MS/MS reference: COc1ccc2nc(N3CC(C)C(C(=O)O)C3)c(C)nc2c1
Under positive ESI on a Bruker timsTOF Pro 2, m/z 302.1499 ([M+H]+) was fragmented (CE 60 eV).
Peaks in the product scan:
m/z 77.040,60.7 89.027,11.5 102.035,46.8 104.050,15.1 117.022,100.0 130.053,10.0 132.069,39.5 158.048,16.9 160.064,12.2 171.080,9.6 173.072,62.1.
